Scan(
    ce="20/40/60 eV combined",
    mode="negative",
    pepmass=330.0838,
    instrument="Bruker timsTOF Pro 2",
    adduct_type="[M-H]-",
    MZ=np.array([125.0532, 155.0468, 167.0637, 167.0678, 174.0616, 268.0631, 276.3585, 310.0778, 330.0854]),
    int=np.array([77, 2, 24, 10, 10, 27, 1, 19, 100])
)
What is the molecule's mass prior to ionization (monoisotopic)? 331.0903
Formula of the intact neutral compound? C15H14FN5OS
What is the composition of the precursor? C15H13FN5OS-
Moieties: amide, aniline nitrogen, benzene ring, thiophene, aryl fluoride
Proposed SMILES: CC(=O)Nc1ccc(F)c(NCc2nc(-c3cccs3)n[nH]2)c1
